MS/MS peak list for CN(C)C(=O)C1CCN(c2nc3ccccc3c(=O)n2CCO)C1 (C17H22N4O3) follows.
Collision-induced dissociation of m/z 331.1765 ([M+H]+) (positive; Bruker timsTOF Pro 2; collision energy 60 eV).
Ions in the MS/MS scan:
189.0670,72 C10H9N2O2+
146.0247,999
145.0402,45 C8H5N2O+
118.0295,30
90.0347,269
